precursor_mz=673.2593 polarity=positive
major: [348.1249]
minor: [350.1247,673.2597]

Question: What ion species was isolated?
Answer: [2M+Na]+
Question: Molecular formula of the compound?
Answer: C16H23NO4S
Question: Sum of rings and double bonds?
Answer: 6
Question: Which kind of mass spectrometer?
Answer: Bruker timsTOF Pro 2
Question: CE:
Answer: 20 eV
Question: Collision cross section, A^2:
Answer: 258.5
